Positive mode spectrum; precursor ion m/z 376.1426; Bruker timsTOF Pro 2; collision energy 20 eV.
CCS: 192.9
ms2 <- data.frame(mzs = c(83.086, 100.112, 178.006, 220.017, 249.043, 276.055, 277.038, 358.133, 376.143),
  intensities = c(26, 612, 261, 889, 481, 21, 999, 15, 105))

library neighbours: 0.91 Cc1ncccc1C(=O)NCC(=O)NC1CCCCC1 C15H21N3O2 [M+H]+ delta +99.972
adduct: [M+H]+
formula: C19H22ClN3O3
groups: amide; benzene ring; aryl chloride
smiles: Cc1onc(-c2ccccc2Cl)c1C(=O)NCC(=O)NC1CCCCC1
